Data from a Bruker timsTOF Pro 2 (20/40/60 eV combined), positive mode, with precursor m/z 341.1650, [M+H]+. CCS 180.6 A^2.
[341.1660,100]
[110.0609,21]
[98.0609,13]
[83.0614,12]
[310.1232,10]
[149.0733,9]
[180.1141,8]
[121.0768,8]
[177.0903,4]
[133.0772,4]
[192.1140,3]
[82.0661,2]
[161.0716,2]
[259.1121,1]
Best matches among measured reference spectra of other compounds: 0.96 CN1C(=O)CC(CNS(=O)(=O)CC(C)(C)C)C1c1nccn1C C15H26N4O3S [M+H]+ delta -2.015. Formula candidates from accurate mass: C12H25FN4O4S (-1.0 ppm), C15H24N4O3S (+2.4 ppm), C12H23ClF2N6O (-3.7 ppm), C17H22F2N2O3 (-6.2 ppm), C11H26ClN6O2P (+10.0 ppm); 46 CHNOPSFCl formulas within 10 ppm. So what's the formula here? C15H24N4O3S. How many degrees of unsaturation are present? 6. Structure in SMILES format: CN1C(=O)CC(CNS(=O)(=O)CCC2CC2)C1c1nccn1C.
